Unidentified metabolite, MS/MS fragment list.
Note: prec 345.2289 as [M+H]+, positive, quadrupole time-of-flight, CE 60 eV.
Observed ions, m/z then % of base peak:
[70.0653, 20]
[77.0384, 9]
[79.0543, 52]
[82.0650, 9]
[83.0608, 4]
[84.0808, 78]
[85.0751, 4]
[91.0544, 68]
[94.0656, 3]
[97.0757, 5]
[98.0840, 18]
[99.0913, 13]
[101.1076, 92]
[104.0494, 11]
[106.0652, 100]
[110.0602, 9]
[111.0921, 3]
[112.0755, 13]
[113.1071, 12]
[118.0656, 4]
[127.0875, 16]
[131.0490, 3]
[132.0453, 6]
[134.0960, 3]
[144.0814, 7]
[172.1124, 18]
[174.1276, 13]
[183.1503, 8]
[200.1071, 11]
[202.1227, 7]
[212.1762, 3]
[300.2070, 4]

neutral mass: 344.2212
diagnostic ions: 91.0544 = benzyl/tropylium; 84.0808 = tetrahydropyridinium (piperidine type)
formula: C19H28N4O2
groups: amide, primary amine, tertiary amine, benzene ring, piperidine, piperazine
smiles: CN1CCN(C(=O)C2CCCN(C(=O)C(N)c3ccccc3)C2)CC1
name: 2-amino-1-[3-(4-methylpiperazine-1-carbonyl)piperidin-1-yl]-2-phenylethan-1-one
